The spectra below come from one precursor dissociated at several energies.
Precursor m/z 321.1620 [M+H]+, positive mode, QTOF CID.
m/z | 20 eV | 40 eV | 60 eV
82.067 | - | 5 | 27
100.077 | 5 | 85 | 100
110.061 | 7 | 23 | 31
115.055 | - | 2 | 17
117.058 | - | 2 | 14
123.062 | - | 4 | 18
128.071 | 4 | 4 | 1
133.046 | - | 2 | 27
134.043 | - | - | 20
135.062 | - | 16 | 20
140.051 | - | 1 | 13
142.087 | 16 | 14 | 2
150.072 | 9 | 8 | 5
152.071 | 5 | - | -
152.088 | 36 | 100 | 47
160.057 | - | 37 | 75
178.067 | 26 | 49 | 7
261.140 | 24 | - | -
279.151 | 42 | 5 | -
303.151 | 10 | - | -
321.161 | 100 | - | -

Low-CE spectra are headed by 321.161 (C17H22FN2O3+); high-CE spectra are headed by 100.077 (C5H10NO+).
Key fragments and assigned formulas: 279.151 C15H20FN2O2+, 261.140 C15H18FN2O+, 178.067 C10H9FNO+, 160.057 C10H7FN+, 152.088 C9H11FN+, 142.087 C7H12NO2+, 135.062 C9H8F+, 134.043 C8H5FN+. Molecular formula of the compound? C17H21FN2O3. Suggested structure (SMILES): CC(=O)N1CCCC(O)(C(=O)N2CCc3cccc(F)c3C2)C1. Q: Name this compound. 1-[3-(8-fluoro-1,2,3,4-tetrahydroisoquinoline-2-carbonyl)-3-hydroxypiperidin-1-yl]ethan-1-one.
